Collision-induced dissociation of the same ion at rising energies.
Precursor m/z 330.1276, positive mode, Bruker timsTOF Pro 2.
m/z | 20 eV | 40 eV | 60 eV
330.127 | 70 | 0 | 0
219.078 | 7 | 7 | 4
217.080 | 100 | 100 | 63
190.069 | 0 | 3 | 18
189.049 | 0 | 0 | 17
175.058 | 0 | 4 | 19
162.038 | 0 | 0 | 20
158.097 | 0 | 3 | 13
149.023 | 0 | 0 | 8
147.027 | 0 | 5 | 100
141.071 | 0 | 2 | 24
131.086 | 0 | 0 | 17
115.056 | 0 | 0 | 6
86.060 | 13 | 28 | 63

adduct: [M+H]+
fragments: 217.080 C12H13N2S+; 189.049 C10H9N2S+; 86.060 C4H8NO+
formula: C17H19N3O2S
smiles: c1cc2c(cc1-c1csc(NC(=O)C3COCCN3)n1)CCC2
